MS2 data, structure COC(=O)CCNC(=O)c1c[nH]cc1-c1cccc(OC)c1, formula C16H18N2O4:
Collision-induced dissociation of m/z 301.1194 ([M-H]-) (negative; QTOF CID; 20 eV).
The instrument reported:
m/z 215.083=100%, 301.120=41%, 172.077=37%, 269.094=6%, 197.072=3%, 200.059=2%
